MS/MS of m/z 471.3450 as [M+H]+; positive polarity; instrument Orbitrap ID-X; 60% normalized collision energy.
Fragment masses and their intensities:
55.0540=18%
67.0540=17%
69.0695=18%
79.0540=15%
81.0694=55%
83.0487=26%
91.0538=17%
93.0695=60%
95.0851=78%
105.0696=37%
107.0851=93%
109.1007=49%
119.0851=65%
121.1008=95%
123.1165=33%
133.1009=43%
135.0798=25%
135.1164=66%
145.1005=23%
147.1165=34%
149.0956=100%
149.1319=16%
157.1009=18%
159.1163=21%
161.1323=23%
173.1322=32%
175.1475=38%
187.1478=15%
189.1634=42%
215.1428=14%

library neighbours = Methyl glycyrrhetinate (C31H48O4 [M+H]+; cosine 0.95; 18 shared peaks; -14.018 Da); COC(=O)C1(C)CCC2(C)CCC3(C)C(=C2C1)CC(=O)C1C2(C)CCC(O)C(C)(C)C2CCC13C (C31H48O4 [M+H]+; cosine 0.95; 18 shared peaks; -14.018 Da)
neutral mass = 470.3396
formula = C30H46O4
class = Prenol lipids / Triterpenoids
np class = Terpenoids / Triterpenoids
smiles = CC1(C(=O)O)CCC2(C)CCC3(C)C(=CC(=O)C4C5(C)CCC(O)C(C)(C)C5CCC43C)C2C1
main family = Fabaceae
